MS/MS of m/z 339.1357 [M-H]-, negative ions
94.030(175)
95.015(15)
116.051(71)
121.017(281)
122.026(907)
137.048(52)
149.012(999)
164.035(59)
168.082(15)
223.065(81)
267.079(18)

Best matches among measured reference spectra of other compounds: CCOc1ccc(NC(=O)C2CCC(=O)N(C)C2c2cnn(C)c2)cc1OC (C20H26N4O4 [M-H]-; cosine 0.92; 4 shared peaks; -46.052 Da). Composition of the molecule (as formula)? C19H20N2O4. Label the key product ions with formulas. 164.035 C8H6NO3-, 116.051 C8H6N-, 94.030 C5H4NO-. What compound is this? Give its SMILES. COc1ccc(NC(=O)C2Cc3ccccc3N2C(C)=O)cc1OC. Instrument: Bruker timsTOF Pro 2. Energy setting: 60 eV. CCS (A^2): 187.1.
